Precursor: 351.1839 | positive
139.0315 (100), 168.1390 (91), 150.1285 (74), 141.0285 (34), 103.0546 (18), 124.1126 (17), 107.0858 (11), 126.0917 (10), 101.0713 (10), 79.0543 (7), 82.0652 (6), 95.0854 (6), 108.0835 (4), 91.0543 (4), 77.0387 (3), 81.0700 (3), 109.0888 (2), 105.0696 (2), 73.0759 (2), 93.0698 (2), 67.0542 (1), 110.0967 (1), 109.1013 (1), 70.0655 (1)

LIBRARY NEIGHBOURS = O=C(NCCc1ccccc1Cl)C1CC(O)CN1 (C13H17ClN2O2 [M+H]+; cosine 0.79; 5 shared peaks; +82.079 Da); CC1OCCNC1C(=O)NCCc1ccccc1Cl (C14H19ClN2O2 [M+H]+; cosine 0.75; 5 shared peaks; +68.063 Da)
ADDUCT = [M+H]+
NEUTRAL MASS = 350.1761
CANDIDATE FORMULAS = C19H27ClN2O2 (+1.5 ppm), C25H22N2 (-4.8 ppm), C15H23ClN8 (+9.1 ppm); 43 CHNOPSFCl formulas within 10 ppm
FORMULA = C19H27ClN2O2
SMILES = C=CCC1(O)CCN(C(C)C(=O)NC(C)c2ccc(Cl)cc2)CC1
NAME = N-[1-(4-chlorophenyl)ethyl]-2-[4-hydroxy-4-(prop-2-en-1-yl)piperidin-1-yl]propanamide
INSTRUMENT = Bruker timsTOF Pro 2
COLLISION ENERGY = 40 eV
CCS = 191.1
